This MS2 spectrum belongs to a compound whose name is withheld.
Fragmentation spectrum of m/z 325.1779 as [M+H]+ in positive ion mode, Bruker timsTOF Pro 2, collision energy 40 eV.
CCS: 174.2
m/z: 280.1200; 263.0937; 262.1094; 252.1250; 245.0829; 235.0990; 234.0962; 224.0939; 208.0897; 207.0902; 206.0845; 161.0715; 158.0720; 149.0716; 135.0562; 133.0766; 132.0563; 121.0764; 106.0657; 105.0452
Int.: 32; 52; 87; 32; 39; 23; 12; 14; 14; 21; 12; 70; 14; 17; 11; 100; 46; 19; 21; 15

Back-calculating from [M+H]+, 325.1779 - 1.0073 yields a neutral mass of 324.1706 Da.
Formula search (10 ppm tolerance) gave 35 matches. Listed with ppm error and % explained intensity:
C14H21FN6O2 -1.2 ppm, 52%
C17H20N6O +2.4 ppm, 68%
C16H24N2O5 +6.5 ppm, 52%
The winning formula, C17H20N6O, shows a +2.4 ppm deviation and RDBE 11.
The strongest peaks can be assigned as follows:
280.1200 C15H14N5O+, loss of dimethylamine or ethylamine (C2H7N)
263.0937 C15H11N4O+, loss of C2H10N2
262.1094 C15H12N5+, loss of C2H9NO
252.1250 C14H14N5+, loss of C3H7NO
235.0990 C14H11N4+, loss of C3H10N2O
161.0715 C9H9N2O+, loss of C8H12N4
133.0766 C8H9N2+, loss of C9H12N4O
132.0563 C7H6N3+, loss of C10H15N3O
106.0657 C7H8N+, loss of C10H13N5O
The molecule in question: 3-[1-(2-cyanopyridin-3-yl)piperidin-3-yl]-N,N-dimethyl-1H-pyrazole-4-carboxamide (C17H20N6O), SMILES c1(N2CCCC(c3n[nH]cc3C(=O)N(C)C)C2)cccnc1C#N.
